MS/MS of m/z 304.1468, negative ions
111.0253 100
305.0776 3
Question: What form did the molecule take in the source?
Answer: [M-H]-
Question: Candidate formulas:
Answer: C16H20FN3O2 (+0.4 ppm), C11H23F4N3S (-2.6 ppm), C15H25ClFNO2 (-5.6 ppm); 21 CHNOPSFCl formulas within 10 ppm
Question: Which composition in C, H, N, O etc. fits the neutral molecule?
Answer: C16H20FN3O2
Question: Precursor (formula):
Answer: C16H19FN3O2-
Question: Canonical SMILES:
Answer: CC(C#N)CNC(=O)C(c1cccc(F)c1)N1CCOCC1
Question: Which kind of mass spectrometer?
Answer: Bruker timsTOF Pro 2
Question: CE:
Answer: 20 eV
Question: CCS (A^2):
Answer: 184.9
